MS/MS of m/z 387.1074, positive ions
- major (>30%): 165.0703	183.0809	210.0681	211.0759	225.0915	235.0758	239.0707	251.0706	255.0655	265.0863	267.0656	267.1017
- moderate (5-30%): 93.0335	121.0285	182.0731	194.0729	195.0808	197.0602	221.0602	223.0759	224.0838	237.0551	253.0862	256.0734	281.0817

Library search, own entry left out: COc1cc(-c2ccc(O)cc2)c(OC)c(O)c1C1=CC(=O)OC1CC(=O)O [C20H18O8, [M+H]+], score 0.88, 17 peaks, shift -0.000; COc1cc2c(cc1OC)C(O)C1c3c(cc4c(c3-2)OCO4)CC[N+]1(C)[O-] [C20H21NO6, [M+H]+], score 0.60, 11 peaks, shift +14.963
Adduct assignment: [M+H]+
From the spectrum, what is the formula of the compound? C20H18O8
Fragment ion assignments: 267.0656 C16H11O4+, 255.0655 C15H11O4+, 251.0706 C16H11O3+, 239.0707 C15H11O3+, 225.0915 C15H13O2+, 211.0759 C14H11O2+, 210.0681 C14H10O2+, 183.0809 C13H11O+
Predicted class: Benzenoids > Benzene and substituted derivatives > Biphenyls and derivatives
SMILES: COc1c(C2=CC(=O)CC(OC)C(=O)O2)cc(O)c(-c2ccc(O)cc2)c1O
Instrument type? Orbitrap ID-X
CE: NCE 60
